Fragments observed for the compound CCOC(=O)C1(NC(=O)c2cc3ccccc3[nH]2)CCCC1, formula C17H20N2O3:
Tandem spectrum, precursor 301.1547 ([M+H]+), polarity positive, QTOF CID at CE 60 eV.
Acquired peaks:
ProductMz	Abund
89.039	1000
116.050	532
144.045	432
84.081	62
